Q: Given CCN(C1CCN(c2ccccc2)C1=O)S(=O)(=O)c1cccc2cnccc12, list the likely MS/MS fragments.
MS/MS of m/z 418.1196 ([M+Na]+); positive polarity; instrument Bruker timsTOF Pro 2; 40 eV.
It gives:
93.0551 | 6; 119.0848 | 3; 197.0700 | 5; 211.0848 | 100; 212.0829 | 4; 225.0989 | 10; 225.1051 | 4; 226.1085 | 4; 233.1366 | 3; 247.1604 | 2; 418.1226 | 27
CCS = 199.7
